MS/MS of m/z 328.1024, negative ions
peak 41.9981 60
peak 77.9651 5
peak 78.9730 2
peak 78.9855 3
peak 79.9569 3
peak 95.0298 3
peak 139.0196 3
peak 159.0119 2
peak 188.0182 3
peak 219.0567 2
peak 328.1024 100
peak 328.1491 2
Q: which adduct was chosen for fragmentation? [M-H]-
Candidate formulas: C15H20FNO4S (-0.1 ppm), C12H18F3NO6 (+3.2 ppm), C10H15F4N5O3 (-4.3 ppm); 27 CHNOPSFCl formulas within 5 ppm
Formula: C15H20FNO4S
For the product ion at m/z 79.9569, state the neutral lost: C15H19FNO
Hydrogen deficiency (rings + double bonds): 6
Any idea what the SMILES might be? O=C(CCC1CCCOC1)NS(=O)(=O)Cc1cccc(F)c1
MS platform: Orbitrap ID-X
Energy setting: stepped or merged NCE 20/45/60
